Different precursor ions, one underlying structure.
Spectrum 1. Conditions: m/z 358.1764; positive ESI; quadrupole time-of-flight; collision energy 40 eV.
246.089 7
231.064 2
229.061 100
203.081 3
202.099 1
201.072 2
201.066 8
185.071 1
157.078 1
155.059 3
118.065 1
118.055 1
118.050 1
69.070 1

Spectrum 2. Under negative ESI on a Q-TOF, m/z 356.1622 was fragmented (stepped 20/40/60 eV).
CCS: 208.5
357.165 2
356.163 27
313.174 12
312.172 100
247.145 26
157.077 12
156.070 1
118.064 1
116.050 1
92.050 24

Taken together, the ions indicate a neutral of 357.1691 from 358.1764 as [M+H]+; 357.1695 from 356.1622 as [M-H]-.
Q: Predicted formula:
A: C19H23N3O4
Q: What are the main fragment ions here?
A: from the [M-H]- precursor, 312.172 C18H22N3O2-; 157.077 C10H9N2-; 92.050 C6H6N-
Q: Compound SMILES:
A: Cc1c(C(=O)O)cnn1-c1ccc(C(=O)NC(C)C2CCOCC2)cc1
